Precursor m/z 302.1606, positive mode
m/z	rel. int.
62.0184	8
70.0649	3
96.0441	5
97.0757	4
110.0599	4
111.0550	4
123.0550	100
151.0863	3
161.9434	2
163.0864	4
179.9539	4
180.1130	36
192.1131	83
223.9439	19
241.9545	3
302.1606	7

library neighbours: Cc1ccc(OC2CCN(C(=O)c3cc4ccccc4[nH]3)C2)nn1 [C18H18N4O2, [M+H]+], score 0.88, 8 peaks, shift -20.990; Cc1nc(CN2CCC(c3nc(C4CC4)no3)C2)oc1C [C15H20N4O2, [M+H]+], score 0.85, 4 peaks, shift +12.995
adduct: [M+H]+
candidate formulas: C15H19N5O2 (-1.8 ppm), C14H23NO6 (+2.6 ppm), C7H21ClFN9O (-2.8 ppm), C12H25F2NO3S (+3.3 ppm), C8H24FN7S2 (+4.8 ppm); 11 CHNOPSFCl formulas within 5 ppm
formula: C15H19N5O2
fragments: 192.1131 C10H14N3O+, 180.1130 C9H14N3O+, 123.0550 C6H7N2O+, 97.0757 C5H9N2+, 96.0441 C5H6NO+
diagnostic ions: 70.0649 = pyrrolinium (proline/pyrrolidine immonium)
smiles: Cc1ccc(OC2CCN(C(=O)c3c(C)n[nH]c3C)C2)nn1
instrument: Orbitrap ID-X
collision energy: 20% (normalized)
